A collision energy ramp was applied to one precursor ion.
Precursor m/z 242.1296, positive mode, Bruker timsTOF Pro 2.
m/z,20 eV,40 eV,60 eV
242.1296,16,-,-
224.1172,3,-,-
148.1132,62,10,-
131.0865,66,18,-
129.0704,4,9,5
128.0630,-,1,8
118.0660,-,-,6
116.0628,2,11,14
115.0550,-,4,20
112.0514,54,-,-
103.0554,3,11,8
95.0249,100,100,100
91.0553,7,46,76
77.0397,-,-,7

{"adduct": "[M+H]+", "fragments": "148.1132 C10H14N+, 131.0865 C10H11+, 116.0628 C9H8+, 115.0550 C9H7+, 112.0514 C4H6N3O+, 103.0554 C8H7+, 95.0249 C4H3N2O+, 91.0553 C7H7+", "formula": "C14H15N3O", "smiles": "O=C(NCC1(c2ccccc2)CC1)c1cc[nH]n1"}
